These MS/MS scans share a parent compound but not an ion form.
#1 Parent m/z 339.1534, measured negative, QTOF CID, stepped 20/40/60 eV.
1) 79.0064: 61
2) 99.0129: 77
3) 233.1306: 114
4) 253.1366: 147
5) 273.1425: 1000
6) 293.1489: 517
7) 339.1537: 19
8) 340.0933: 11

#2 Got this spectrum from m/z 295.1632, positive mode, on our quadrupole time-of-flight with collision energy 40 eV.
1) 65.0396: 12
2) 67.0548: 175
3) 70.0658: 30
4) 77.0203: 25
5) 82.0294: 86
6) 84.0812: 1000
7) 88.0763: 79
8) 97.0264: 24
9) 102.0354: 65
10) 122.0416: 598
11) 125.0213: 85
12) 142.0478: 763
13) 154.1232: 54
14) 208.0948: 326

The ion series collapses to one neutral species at 294.1552 from 339.1534 as [M+HCOO]-; 294.1559 from 295.1632 as [M+H]+.
Formula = C13H21F3N2O2
Fragments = from the [M+H]+ precursor, 208.0948 C9H13F3NO+, 142.0478 C4H7F3NO+, 122.0416 C4H6F2NO+, 84.0812 C5H10N+, 67.0548 C5H7+
Smiles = C(F)(F)(F)CCC(=O)NC1CCCC1N1CCC(O)C1
Name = 4,4,4-trifluoro-N-[(1R,2S)-2-(3-hydroxypyrrolidin-1-yl)cyclopentyl]butanamide
